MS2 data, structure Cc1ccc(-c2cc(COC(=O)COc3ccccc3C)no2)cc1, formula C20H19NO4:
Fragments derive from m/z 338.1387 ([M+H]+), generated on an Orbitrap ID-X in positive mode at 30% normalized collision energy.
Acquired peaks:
105.069: 13 / 117.070: 28 / 119.049: 39 / 121.064: 100 / 144.080: 61 / 172.076: 8 / 190.086: 75 / 202.086: 18
